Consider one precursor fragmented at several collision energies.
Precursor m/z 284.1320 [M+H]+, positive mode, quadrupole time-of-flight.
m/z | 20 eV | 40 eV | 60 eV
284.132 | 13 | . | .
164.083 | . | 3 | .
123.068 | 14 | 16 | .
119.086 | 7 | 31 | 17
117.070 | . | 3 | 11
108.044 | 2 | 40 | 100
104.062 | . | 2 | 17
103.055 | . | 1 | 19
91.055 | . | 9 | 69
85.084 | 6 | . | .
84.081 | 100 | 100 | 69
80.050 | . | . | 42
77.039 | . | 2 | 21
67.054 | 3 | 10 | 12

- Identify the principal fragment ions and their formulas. 119.086 C9H11+; 117.070 C9H9+; 104.062 C8H8+; 103.055 C8H7+; 84.081 C5H10N+; 80.050 C5H6N+; 77.039 C6H5+; 67.054 C5H7+
- What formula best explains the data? C14H21NO3S
- Deduced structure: Cc1cc(C)c(S(=O)(=O)NCC2CCCO2)c(C)c1
